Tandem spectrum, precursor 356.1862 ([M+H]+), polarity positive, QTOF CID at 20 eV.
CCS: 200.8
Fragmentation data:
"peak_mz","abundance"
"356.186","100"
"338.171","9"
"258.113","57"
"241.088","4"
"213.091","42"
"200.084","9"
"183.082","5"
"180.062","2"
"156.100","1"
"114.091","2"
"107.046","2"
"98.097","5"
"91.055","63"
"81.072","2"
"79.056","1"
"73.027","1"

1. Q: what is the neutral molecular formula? C21H25NO4
2. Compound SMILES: O=C(COc1ccc(OCc2ccccc2)cc1)NC1CCC(O)CC1
